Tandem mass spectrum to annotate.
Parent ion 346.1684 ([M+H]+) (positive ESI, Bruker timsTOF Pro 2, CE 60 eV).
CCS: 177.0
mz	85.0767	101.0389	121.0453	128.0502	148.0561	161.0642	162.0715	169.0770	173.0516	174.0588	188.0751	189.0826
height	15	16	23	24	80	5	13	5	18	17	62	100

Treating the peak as [M+H]+ leaves a neutral of 346.1684 - 1.0073 = 345.1611 Da.
47 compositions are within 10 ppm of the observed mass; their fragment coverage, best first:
C17H20FN5O2 +3.0 ppm, 100%
C12H18F3N9 -7.5 ppm, 94%
C12H23N7O3S +8.2 ppm, 87%
C10H28N5O4PS +3.4 ppm, 82%
C16H27NO5S +0.4 ppm, 79%
Consensus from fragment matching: C17H20FN5O2 (+3.0 ppm error, RDBE 10).
Main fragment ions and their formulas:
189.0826 C11H10FN2+, loss of C6H11N3O2
188.0751 C11H9FN2+, loss of C6H12N3O2
174.0588 C10H7FN2+, loss of C7H14N3O2
173.0516 C10H6FN2+, loss of C7H15N3O2
148.0561 C9H7FN+, loss of C8H14N4O2
85.0767 C4H9N2+, loss of C13H12FN3O2
Cleaved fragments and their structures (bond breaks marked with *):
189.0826 *C(c1ccc(F)cc1)c1nccn1C
188.0751 *C(c1ccc(F)cc1)c1nccn1C
174.0588 *C(c1ccc(F)cc1)c1nccn1*
173.0516 *C(c1ccc(F)cc1)c1nccn1*
The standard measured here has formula C17H20FN5O2 and structure Cn1ccnc1C(NC(=O)CN1CCNC(=O)C1)c1ccc(F)cc1.
